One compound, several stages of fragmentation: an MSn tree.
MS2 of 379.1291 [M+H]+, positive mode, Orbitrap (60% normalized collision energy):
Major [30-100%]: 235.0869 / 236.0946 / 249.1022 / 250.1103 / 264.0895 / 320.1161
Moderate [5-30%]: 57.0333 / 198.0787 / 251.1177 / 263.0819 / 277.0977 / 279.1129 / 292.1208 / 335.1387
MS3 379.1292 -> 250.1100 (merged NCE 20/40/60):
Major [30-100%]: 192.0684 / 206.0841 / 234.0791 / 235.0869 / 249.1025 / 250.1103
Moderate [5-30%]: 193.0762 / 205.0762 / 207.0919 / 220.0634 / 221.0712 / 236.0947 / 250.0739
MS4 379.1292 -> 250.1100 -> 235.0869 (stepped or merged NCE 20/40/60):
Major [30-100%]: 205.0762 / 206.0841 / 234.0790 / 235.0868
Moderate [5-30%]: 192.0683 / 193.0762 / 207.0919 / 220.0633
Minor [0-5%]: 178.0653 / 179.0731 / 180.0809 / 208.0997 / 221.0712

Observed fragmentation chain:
C21H19N2O5+ -(C5H5O4)-> C16H14N2O+ -(CH3)-> C15H11N2O+
- Composition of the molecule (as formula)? C21H18N2O5
- Identify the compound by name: 9-Methoxycamptothecin
- Tentative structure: CCC1(O)C(=O)OCc2c1cc1n(c2=O)Cc2cc3c(OC)cccc3nc2-1
